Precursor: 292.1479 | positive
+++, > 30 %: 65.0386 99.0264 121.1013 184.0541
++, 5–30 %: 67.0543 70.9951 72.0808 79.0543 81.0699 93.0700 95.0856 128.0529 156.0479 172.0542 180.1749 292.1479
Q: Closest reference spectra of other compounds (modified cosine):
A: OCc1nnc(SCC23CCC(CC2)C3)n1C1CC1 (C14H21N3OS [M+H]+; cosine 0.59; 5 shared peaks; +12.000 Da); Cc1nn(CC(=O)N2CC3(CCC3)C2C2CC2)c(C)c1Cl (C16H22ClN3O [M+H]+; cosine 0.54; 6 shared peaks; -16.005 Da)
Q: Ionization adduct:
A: [M+H]+
Q: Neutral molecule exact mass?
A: 291.1405
Q: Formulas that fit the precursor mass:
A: C15H21N3OS (+0.3 ppm), C13H23FNO3P (+2.3 ppm), C12H22FN3O2S (-3.6 ppm), C12H19F2N3O3 (+4.0 ppm), C10H21F4N3S (+4.8 ppm); 8 CHNOPSFCl formulas within 5 ppm
Q: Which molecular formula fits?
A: C15H21N3OS
Q: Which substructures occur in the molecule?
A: amide
Q: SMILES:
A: C12CCC(C1)C(CCN(C(=O)c1csnn1)C1CC1)C2
Q: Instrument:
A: Orbitrap ID-X
Q: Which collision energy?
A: NCE 20%
